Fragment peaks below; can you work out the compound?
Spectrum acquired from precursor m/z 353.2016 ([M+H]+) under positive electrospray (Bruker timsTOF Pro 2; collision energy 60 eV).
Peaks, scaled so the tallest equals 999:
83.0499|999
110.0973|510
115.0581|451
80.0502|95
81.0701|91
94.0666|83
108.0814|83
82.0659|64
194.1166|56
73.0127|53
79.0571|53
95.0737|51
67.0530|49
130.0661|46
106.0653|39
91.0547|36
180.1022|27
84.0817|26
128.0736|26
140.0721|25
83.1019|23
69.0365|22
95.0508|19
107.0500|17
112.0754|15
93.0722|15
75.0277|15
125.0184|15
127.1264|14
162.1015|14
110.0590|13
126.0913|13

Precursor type [M+H]+; M(neutral) = 353.2016 - 1.0073 = 352.1943 Da.
Candidates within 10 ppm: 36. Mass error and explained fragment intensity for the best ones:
C17H28N4O2S +2.9 ppm, 97%
C12H29ClN8S +5.3 ppm, 91%
C10H25FN10OS +7.3 ppm, 96%
C12H26F2N8S -7.4 ppm, 94%
C15H27F3N4S +9.9 ppm, 95%
The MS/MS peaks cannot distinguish C17H28N4O2S from C10H25FN10OS. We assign C17H28N4O2S (+2.9 ppm error, RDBE 6).
Diagnostic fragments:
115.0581 C6H11S+, loss of C11H18N4O2
110.0973 C7H12N+, loss of C10H17N3O2S
108.0814 C7H10N+, loss of C10H19N3O2S
94.0666 C6H8N+, loss of C11H21N3O2S
83.0499 C5H7O+, loss of C12H22N4OS
81.0701 C6H9+, loss of C11H20N4O2S
80.0502 C5H6N+, loss of C12H23N3O2S
The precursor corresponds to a C17H28N4O2S species with structure CSC1(CNC(=O)C2OCCC2Cn2cccn2)CCN(C)CC1.
